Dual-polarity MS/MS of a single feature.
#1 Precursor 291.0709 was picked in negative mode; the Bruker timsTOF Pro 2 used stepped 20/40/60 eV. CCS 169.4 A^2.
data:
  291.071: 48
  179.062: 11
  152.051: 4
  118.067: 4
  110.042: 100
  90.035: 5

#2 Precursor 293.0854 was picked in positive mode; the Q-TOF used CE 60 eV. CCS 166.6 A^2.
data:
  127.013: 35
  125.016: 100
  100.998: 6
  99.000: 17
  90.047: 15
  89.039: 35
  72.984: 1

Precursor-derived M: 292.0782 from 291.0709 as [M-H]-; 292.0781 from 293.0854 as [M+H]+.
formula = C15H14ClFN2O
fragments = from the [M+H]+ precursor, 90.047 C7H6+, 89.039 C7H5+
name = 2-{[(2-chlorophenyl)methyl]amino}-N-(4-fluorophenyl)acetamide
smiles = O=C(CNCc1ccccc1Cl)Nc1ccc(F)cc1
